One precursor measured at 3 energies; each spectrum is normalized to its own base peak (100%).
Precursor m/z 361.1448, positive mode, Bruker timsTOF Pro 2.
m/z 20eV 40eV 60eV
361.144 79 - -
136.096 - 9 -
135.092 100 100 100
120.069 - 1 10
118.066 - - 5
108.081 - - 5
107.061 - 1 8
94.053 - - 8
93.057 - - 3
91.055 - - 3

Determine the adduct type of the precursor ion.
[M+H]+
Annotate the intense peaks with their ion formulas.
135.092 C8H11N2+, 120.069 C7H8N2+
What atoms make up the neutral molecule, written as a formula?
C16H20N6O2S
Top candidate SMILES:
Cc1nn(C)c2ncc(S(=O)(=O)NCc3cn4c(n3)CCCC4)cc12
